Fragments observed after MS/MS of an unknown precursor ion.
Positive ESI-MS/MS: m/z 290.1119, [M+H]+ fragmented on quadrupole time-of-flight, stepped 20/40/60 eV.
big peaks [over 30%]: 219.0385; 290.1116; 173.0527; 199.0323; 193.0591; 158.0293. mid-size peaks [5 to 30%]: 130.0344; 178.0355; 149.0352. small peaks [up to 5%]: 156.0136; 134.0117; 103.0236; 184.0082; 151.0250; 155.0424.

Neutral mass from [M+H]+: 290.1119 - 1.0073 = 289.1046 Da.
Of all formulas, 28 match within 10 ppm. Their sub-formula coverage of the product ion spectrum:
C12H14F3N3O2 +2.8 ppm, 100%
C15H13F2N3O +6.8 ppm, 96%
C9H15N5O6 +8.3 ppm, 87%
Second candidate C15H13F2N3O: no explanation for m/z 149.0352. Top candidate C12H14F3N3O2: C7H5N2O2+.
Preferred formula C12H14F3N3O2 -- +2.8 ppm, RDBE 6, strongest fragment support.
Product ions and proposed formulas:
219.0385 C8H6F3N2O2+, loss of C4H9N
199.0323 C8H5F2N2O2+, loss of C4H10FN
193.0591 C7H8F3N2O+, loss of C5H7NO
178.0355 C6H5F3N2O+, loss of C6H10NO
149.0352 C7H5N2O2+, loss of C5H10F3N
Bond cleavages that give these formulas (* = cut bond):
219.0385 *C(=O)Nc1cnc(C(F)(F)F)cc1OC
193.0591 *Nc1cnc(C(F)(F)F)cc1OC
178.0355 *Nc1cnc(C(F)(F)F)cc1O*
149.0352 *C(=O)Nc1cnc(*)cc1OC
Correct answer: COc1cc(C(F)(F)F)ncc1NC(=O)NCC1CC1 with formula C12H14F3N3O2
